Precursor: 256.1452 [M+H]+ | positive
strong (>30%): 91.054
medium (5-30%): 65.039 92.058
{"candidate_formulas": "C15H17N3O (+3.0 ppm), C11H23ClFNO2 (-8.7 ppm), C8H14FN9 (+9.0 ppm); 11 CHNOPSFCl formulas within 10 ppm", "formula": "C15H17N3O", "precursor_ion": "C15H18N3O+", "fragments": "91.054 C7H7+", "diagnostic_ions": "91.054 = benzyl/tropylium", "groups": "nitrile, benzene ring", "smiles": "CC(C)CNc1oc(Cc2ccccc2)nc1C#N", "name": "2-benzyl-5-[(2-methylpropyl)amino]-1,3-oxazole-4-carbonitrile", "instrument": "Bruker timsTOF Pro 2", "collision_energy": "60 eV", "ccs": "166.6"}
